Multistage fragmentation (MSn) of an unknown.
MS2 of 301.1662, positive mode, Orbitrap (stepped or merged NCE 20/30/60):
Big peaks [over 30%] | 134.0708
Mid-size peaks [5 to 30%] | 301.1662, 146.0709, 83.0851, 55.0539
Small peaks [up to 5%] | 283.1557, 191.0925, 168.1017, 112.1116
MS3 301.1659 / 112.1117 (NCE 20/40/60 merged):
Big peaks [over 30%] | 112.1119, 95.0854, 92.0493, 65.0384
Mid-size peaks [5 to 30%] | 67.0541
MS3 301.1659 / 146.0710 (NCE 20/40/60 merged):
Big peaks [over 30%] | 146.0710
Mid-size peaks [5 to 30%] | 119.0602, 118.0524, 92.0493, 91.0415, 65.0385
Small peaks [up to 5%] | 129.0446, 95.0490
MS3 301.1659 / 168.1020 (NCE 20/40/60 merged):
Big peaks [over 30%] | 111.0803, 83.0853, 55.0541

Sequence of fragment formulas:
C16H21N4O2+, minus C9H7N3O2 gives C7H14N+
C16H21N4O2+, minus C8H13NO2 gives C8H8N3+
C16H21N4O2+, minus C7H7N3 gives C9H14NO2+
adduct: [M+H]+
formula: C16H20N4O2
smiles: O=C(CNC(=O)C1CCCCC1)Nc1nc2ccccc2[nH]1
